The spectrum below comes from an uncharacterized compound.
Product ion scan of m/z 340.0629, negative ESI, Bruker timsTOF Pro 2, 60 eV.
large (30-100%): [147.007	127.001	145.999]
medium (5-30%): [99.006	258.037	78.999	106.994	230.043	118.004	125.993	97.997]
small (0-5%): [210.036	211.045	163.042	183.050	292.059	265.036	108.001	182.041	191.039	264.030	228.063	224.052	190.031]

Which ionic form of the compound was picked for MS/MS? [M-H]-
What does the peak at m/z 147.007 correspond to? C6H2F3O-
Precursor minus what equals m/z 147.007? C10H11NOS
Formula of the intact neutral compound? C16H14F3NO2S
State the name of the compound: 2,4,5-trifluoro-3-hydroxy-N-{4-[2-(methylsulfanyl)ethyl]phenyl}benzamide
Which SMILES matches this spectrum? CSCCc1ccc(NC(=O)c2cc(F)c(F)c(O)c2F)cc1
